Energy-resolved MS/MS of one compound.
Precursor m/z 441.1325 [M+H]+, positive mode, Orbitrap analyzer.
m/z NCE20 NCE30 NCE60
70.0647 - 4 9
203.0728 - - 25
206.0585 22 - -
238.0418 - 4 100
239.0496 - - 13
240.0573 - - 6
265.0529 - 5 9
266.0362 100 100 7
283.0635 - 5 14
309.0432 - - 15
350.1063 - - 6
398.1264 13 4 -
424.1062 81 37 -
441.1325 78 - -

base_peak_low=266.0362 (C16H9ClNO+); base_peak_high=238.0418 (C15H9ClN+)
1. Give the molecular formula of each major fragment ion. 424.1062 C22H19ClN3O4+, 398.1264 C21H21ClN3O3+, 309.0432 C17H10ClN2O2+, 283.0635 C16H12ClN2O+, 266.0362 C16H9ClNO+, 238.0418 C15H9ClN+, 203.0728 C15H9N+
2. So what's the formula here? C22H21ClN4O4
3. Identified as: EiM08-22269
4. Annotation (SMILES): NC(=O)NCCCC(NC(=O)c1cc(-c2ccc(Cl)cc2)nc2ccccc12)C(=O)O
